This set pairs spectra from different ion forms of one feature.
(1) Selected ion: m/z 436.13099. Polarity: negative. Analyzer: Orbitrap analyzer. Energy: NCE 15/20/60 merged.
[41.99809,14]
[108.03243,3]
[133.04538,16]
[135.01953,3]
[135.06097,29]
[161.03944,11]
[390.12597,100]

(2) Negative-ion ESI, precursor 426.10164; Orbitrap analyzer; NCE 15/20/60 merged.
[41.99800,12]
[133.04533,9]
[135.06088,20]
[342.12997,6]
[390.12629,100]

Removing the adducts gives 391.1328 from 436.13099 as [M+HCOO]-, 391.1322 from 426.10164 as [M+Cl]-.
Formula	C22H18FN3O3
Fragments	from the [M+Cl]- precursor, 135.06088 C9H8F-, 133.04533 C9H6F-, 41.99800 CNO-
Smiles	NC(=O)c1cccc(Oc2ccc(NC(=O)C3CC3c3ccc(F)cc3)cn2)c1
